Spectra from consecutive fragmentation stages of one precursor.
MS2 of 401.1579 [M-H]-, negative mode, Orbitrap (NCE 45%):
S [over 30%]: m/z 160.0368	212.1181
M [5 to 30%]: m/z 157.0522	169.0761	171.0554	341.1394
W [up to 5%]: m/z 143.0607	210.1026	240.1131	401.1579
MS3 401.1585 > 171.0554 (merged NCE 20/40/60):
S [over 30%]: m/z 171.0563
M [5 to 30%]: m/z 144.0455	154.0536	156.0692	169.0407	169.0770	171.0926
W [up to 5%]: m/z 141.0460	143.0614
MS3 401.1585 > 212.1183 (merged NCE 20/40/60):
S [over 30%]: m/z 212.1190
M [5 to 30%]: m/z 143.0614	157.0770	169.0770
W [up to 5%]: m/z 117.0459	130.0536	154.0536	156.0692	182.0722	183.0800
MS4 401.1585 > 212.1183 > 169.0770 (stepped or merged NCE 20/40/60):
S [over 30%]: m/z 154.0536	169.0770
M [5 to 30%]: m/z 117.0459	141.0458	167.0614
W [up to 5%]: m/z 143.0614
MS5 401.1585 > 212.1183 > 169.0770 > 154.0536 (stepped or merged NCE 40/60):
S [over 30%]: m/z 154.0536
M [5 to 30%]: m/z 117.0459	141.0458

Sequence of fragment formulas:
C21H20F3N4O- -(C8H6F3NO)-> C13H14N3- -(C2H5N)-> C11H9N2- -(CH3)-> C10H6N2-
Q: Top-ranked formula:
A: C21H21F3N4O
Q: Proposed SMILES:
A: O=C(CN1CCC(c2nc3ccccc3[nH]2)CC1)Nc1ccccc1C(F)(F)F
